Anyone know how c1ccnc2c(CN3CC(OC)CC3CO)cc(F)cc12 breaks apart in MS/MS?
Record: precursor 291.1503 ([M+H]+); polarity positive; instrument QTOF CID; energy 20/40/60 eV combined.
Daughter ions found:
160.0571 = 100% C10H7FN+
291.1518 = 85% C16H20FN2O2+
133.0455 = 13%
140.0504 = 8%
134.0421 = 6%
159.0488 = 5% C10H6FN+
CCS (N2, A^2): 161.9
